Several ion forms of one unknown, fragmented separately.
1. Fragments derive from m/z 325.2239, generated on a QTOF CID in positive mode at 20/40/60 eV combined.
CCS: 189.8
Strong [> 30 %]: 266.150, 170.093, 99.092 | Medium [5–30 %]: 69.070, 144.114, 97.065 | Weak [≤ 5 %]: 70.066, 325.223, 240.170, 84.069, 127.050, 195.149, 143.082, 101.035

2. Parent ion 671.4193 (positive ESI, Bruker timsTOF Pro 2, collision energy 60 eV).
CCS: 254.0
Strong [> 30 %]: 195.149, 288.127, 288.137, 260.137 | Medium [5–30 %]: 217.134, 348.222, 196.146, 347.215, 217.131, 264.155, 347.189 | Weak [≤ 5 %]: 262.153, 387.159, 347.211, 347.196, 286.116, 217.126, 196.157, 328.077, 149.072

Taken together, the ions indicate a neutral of 324.2166 from 325.2239 as [M+H]+; 324.2150 from 671.4193 as [2M+Na]+.
{"formula": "C16H28N4O3", "fragments": "from the [2M+Na]+ precursor, 262.153 C12H21N3NaO2+; 260.137 C12H19N3NaO2+; 217.131 C11H18N2NaO+; 196.146 C10H18N3O+; 195.149 C11H19N2O+", "smiles": "CCCNC(=O)NC(=O)CN1CCN(C(=O)C2CCCC2)CC1", "name": "1-[2-(4-cyclopentanecarbonylpiperazin-1-yl)acetyl]-3-propylurea"}
